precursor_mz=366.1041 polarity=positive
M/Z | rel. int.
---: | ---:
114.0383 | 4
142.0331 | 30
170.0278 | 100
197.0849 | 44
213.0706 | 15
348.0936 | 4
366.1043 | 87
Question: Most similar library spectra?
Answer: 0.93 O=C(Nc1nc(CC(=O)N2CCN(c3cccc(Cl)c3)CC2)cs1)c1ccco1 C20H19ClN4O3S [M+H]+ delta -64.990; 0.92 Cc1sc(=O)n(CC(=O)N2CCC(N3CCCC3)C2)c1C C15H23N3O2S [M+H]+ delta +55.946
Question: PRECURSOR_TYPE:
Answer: [M+H]+
Question: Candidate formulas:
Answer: C15H14ClF2N7 (+0.3 ppm), C17H20ClN3O2S (+1.0 ppm), C9H16ClF4N7O2 (-6.0 ppm), C14H20FNO7S (+6.5 ppm); 116 CHNOPSFCl formulas within 10 ppm
Question: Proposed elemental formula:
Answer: C17H20ClN3O2S
Question: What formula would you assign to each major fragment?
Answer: 348.0936 C17H19ClN3OS+, 197.0849 C10H14ClN2+, 170.0278 C7H8NO2S+, 142.0331 C6H8NOS+, 114.0383 C5H8NS+
Question: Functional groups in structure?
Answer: amide; secondary amine; benzene ring; piperazine; thiazole; aryl chloride
Question: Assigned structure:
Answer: Cc1sc(=O)n(CC(=O)N2CCNCC2c2ccccc2Cl)c1C
Question: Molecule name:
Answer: 3-{2-[2-(2-chlorophenyl)piperazin-1-yl]-2-oxoethyl}-4,5-dimethyl-2,3-dihydro-1,3-thiazol-2-one
Question: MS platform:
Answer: Bruker timsTOF Pro 2
Question: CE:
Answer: 20 eV
Question: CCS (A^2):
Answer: 183.7
